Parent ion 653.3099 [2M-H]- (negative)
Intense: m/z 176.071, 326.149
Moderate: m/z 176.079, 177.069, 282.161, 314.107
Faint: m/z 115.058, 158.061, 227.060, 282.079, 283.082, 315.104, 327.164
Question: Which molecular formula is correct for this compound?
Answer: C18H21N3O3
Question: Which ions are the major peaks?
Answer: 326.149 C18H20N3O3-; 282.161 C17H20N3O-; 176.071 C10H10NO2-
Question: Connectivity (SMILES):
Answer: Cc1nn(C)c(C)c1CC(=O)N1Cc2ccccc2CC1C(=O)O
Question: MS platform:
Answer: Bruker timsTOF Pro 2
Question: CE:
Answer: 40 eV
Question: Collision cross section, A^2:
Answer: 247.7
